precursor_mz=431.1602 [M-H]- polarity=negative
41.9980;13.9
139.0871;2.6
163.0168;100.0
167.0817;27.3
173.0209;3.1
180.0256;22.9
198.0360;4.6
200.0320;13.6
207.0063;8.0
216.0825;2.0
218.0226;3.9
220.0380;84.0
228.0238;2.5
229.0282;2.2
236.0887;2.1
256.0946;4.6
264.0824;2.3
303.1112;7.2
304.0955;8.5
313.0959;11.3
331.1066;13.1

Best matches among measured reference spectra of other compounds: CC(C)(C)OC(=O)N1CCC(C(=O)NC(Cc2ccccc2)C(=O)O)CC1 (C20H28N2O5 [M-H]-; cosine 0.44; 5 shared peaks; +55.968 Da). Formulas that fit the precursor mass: C20H24F4N2O4 (+0.6 ppm), C21H20N8O3 (+3.8 ppm), C22H34Cl2O2S (+4.2 ppm); 96 CHNOPSFCl formulas within 5 ppm. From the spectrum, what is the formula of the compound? C20H24F4N2O4. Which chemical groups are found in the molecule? amide, ketone, carbamate, benzene ring, piperidine, trifluoromethyl, aryl fluoride. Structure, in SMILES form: CC(C)(C)OC(=O)N1CCC(C(=O)NCC(=O)c2ccc(F)c(C(F)(F)F)c2)CC1. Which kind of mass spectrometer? Orbitrap ID-X. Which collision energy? NCE 60%.
